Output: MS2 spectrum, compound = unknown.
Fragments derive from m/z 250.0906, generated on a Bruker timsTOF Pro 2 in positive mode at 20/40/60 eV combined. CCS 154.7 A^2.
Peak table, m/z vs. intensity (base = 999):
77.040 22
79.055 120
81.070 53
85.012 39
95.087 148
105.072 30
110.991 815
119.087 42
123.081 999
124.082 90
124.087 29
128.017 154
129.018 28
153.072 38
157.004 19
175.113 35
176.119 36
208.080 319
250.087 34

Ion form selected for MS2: [M+H-H2O]+. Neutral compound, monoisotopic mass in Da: 267.0929. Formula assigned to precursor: C13H16NO2S+. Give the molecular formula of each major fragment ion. 208.080 C11H14NOS+; 128.017 C5H6NOS+; 123.081 C8H11O+; 110.991 C5H3OS+; 95.087 C7H11+. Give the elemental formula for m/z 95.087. C7H11+. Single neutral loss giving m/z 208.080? C2H2O. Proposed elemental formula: C13H17NO3S. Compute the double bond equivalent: 6. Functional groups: carboxylic acid, amide, thiophene. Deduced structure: O=C(O)CC1(NC(=O)c2cccs2)CCCCC1.
